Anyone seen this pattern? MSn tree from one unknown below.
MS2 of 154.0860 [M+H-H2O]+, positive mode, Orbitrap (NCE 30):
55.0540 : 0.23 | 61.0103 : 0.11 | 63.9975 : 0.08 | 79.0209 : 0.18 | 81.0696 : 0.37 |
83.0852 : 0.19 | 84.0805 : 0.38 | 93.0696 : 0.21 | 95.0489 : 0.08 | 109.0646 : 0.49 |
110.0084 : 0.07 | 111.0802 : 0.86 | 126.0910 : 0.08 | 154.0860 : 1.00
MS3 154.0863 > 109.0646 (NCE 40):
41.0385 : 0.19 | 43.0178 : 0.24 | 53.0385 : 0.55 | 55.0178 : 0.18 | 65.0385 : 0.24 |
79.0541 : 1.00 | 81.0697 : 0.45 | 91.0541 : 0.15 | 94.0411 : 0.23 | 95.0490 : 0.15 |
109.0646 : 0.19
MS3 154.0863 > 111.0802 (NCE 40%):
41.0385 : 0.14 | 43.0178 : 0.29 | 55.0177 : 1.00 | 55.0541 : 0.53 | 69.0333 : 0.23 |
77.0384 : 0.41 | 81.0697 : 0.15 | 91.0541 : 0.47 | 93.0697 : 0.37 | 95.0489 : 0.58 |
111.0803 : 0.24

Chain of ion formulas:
C8H12NO2+ -(CH3NO)-> C7H9O+
C8H12NO2+ -(CHNO)-> C7H11O+
Question: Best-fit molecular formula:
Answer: C8H13NO3
Question: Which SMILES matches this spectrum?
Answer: O=C1CCC(C)(CCC(=O)O)N1
